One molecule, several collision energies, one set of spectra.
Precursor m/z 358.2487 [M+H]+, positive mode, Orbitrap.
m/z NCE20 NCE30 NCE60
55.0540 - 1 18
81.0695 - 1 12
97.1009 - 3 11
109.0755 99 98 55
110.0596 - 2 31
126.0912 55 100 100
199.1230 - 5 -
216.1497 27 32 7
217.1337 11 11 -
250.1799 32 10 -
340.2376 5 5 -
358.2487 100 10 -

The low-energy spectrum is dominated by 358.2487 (C21H32N3O2+), the high-energy spectrum by 126.0912 (C7H12NO+).
1. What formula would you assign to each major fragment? 250.1799 C15H24NO2+, 217.1337 C13H17N2O+, 216.1497 C13H18N3+, 126.0912 C7H12NO+, 110.0596 C6H8NO+, 109.0755 C6H9N2+, 97.1009 C7H13+, 81.0695 C6H9+
2. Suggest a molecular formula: C21H31N3O2
3. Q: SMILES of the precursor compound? C1CC(C(=O)NCc2ccccn2)CCC1NC(=O)CC1CCCCC1
4. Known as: 4-(2-cyclohexylacetamido)-N-[(pyridin-2-yl)methyl]cyclohexane-1-carboxamide
